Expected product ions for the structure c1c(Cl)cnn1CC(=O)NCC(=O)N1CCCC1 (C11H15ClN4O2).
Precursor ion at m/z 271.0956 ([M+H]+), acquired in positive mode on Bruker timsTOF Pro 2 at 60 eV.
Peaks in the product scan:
> 30 %: 115.006 | 5–30 %: 72.081 / 79.030 / 84.081 / 87.995
CCS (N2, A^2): 160.4
